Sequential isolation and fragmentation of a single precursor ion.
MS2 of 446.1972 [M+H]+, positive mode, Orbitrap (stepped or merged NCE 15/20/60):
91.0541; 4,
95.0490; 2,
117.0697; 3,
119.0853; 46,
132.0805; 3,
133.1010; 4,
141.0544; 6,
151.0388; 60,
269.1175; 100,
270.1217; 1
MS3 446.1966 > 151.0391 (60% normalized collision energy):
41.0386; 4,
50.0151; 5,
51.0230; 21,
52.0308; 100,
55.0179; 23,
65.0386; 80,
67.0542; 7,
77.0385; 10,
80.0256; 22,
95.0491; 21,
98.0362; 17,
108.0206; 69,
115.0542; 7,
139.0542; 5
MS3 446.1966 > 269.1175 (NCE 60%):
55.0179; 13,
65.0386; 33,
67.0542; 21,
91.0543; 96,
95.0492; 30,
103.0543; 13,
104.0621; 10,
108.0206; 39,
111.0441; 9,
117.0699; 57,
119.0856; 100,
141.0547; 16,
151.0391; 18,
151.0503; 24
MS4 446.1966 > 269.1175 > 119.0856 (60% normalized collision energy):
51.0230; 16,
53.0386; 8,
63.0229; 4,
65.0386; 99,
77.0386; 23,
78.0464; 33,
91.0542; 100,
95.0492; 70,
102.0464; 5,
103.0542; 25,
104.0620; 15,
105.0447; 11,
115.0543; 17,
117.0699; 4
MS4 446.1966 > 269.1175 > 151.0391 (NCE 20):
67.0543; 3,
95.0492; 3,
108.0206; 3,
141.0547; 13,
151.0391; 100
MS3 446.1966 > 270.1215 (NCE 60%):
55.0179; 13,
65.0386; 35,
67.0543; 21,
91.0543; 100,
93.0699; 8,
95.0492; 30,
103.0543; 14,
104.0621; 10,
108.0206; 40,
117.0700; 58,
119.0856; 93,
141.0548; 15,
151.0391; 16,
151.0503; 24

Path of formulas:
C27H28NO5+ -(C19H21NO2)-> C8H7O3+
C27H28NO5+ -(C10H11NO2)-> C17H17O3+ -(C8H6O3)-> C9H11+
C27H28NO5+ -(C10H11NO2)-> C17H17O3+ -(C9H10)-> C8H7O3+
Formula	C27H27NO5
Smiles	COc1ccc(C(=O)NC2(C(=O)O)Cc3ccccc3C2)cc1OCCc1cccc(C)c1
